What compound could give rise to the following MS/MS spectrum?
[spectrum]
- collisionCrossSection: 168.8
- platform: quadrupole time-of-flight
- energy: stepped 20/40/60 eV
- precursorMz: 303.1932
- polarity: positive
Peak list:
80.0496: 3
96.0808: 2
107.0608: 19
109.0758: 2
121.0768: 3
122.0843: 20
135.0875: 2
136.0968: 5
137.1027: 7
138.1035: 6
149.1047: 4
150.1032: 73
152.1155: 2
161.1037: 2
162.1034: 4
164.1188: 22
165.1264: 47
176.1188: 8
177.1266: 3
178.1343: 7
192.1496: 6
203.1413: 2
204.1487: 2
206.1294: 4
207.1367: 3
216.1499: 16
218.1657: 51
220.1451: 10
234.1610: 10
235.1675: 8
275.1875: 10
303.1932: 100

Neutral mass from [M+H]+: 303.1932 - 1.0073 = 302.1859 Da.
Candidates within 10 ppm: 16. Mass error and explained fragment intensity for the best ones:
C15H22N6O +1.4 ppm, 94%
C12H23FN6O2 -2.4 ppm, 90%
C13H27N4O2P -4.1 ppm, 71%
C15H22N6O accounts for the largest share of fragment intensity and is selected (+1.4 ppm, RDBE 8).
Fragment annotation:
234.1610 C13H20N3O+, loss of C2H3N3
218.1657 C13H20N3+, loss of C2H3N3O
216.1499 C13H18N3+, loss of C2H5N3O
164.1188 C9H14N3+, loss of C6H9N3O
150.1032 C8H12N3+, loss of C7H11N3O
122.0843 C7H10N2+, loss of C8H13N4O
107.0608 C6H7N2+, loss of C9H16N4O
Pieces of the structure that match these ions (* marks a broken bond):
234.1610 *CC1(O)CCCN(c2cc(CC)nc(C)n2)C1
218.1657 *CC1(*)CCCN(c2cc(CC)nc(C)n2)C1
216.1499 *CC1(*)CCCN(c2cc(CC)nc(C)n2)C1
122.0843 *c1cc(CC)nc(C)n1
The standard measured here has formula C15H22N6O and structure CCc1cc(N2CCCC(O)(Cn3ccnn3)C2)nc(C)n1.
